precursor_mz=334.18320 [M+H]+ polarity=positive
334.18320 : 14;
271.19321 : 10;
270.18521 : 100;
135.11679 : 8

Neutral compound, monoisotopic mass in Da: 333.1763. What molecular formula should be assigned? C19H27NO2S. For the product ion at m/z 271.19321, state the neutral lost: CH3OS. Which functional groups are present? amide; benzene ring. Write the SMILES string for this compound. C[S+]([O-])Cc1cccc(NC(=O)C2CCC3CCCCC3C2)c1. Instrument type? Orbitrap ID-X. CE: 20% (normalized).
